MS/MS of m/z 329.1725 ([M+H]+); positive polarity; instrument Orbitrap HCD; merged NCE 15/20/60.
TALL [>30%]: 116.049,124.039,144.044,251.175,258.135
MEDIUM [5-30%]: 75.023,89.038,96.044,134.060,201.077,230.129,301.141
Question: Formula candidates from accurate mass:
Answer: C16H20N6O2 (+1.4 ppm), C10H26Cl2N8 (-1.6 ppm), C15H25ClN4O2 (-4.2 ppm), C12H28N2O6S (-4.8 ppm); 21 CHNOPSFCl formulas within 5 ppm
Question: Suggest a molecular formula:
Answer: C16H20N6O2
Question: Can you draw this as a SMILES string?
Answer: CCNC(=O)N1CCN(C(=O)c2cccc(-n3ccnn3)c2)CC1
